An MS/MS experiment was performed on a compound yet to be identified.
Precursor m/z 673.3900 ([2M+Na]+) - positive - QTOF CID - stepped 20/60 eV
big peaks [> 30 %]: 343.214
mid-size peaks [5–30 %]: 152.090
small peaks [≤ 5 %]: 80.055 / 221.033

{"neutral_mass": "325.2002", "precursor_ion": "C32H54N6NaO8+", "formula": "C16H27N3O4", "smiles": "COCC(NC(=O)NC1CCC(=O)NC12CCC2)C1CCCO1"}
